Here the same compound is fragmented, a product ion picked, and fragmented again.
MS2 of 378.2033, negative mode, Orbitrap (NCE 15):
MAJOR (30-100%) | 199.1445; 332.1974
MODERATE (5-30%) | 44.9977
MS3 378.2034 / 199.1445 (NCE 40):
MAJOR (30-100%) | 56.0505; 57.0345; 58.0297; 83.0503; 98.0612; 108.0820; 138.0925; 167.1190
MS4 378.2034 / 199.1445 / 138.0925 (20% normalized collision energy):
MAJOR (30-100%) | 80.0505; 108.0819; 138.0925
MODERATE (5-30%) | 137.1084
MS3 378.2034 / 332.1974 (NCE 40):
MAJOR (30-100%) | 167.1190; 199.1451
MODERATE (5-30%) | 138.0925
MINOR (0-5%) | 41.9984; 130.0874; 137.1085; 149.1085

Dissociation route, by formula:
C19H28N3O5-, minus C9H9NO3 gives C10H19N2O2-, minus C2H7NO gives C8H12NO-
C19H28N3O5-, minus CH2O2 gives C18H26N3O3-
1. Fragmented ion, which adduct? [M+HCOO]-
2. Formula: C18H27N3O3
3. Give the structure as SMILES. COCC(C)NC(=O)C1CCCN(C(=O)Nc2cccc(C)c2)C1
